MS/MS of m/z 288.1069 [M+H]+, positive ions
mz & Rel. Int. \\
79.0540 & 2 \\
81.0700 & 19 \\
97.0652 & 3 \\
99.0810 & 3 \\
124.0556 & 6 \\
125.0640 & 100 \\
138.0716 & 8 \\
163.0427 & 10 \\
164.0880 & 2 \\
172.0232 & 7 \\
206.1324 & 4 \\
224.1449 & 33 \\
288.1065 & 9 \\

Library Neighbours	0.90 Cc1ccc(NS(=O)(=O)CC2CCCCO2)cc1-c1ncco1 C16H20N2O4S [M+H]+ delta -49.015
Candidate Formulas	C13H18FNO3S (+1.7 ppm), C11H20F3NS2 (+2.4 ppm), C8H14ClN9O (-4.7 ppm), C13H21NO2S2 (-6.1 ppm); 27 CHNOPSFCl formulas within 10 ppm
Formula	C13H18FNO3S
Rdbe	5
Groups	aniline nitrogen, sulfonamide, benzene ring, aryl fluoride
Smiles	Cc1cc(F)ccc1NS(=O)(=O)CC1CCCCO1
Name	N-(4-fluoro-2-methylphenyl)-1-(oxan-2-yl)methanesulfonamide
Instrument	Bruker timsTOF Pro 2
Collision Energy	20 eV
Ccs	159.9
